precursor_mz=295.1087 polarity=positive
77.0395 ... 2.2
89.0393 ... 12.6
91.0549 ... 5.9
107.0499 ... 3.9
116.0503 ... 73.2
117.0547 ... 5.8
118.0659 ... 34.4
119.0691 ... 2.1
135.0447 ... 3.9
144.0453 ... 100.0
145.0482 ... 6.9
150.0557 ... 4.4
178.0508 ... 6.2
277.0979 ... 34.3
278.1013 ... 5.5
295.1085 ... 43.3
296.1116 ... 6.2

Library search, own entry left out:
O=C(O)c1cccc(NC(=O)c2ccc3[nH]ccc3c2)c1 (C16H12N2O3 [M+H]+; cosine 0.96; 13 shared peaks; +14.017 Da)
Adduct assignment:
[M+H]+
Neutral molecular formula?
C17H14N2O3
Which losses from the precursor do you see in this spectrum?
H2O (water) to 277.0979
Are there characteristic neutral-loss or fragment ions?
77.0395 = phenyl
Connectivity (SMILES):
Cc1ccc(C(=O)O)cc1NC(=O)c1ccc2cc[nH]c2c1
Instrument:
Bruker timsTOF Pro 2
Which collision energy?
stepped 20/40/60 eV
CCS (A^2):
172.2
